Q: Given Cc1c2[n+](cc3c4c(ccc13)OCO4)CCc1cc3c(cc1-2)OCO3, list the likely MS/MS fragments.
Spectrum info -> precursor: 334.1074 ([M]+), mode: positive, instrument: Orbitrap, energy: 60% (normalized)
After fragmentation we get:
334.1072 (96, C20H16NO4+), 332.0915 (29), 319.0837 (20, C19H13NO4+), 318.0758 (6, C19H12NO4+), 306.1124 (100, C19H16NO3+), 304.0967 (48, C19H14NO3+), 291.0890 (73, C18H13NO3+), 290.0811 (17, C18H12NO3+), 289.0746 (14, C18H11NO3+), 278.1174 (18, C18H16NO2+), 276.1018 (51, C18H14NO2+), 274.0864 (5, C18H12NO2+), 263.0939 (24, C17H13NO2+), 262.0861 (13, C17H12NO2+), 261.0784 (21, C17H11NO2+), 248.1067 (17, C17H14NO+), 246.0912 (10, C17H12NO+), 233.0835 (14, C16H11NO+), 218.0963 (5, C16H12N+), 147.0674 (6, C9H9NO+)
